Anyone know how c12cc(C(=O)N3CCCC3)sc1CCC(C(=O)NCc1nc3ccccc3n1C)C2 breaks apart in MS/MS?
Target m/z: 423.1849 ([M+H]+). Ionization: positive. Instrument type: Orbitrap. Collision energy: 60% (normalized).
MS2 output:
# Strong (>30%)
145.0757
# Medium (5-30%)
135.0260, 137.0417, 162.1024, 163.0210, 188.0817, 234.0948
# Weak (<5%)
98.0598
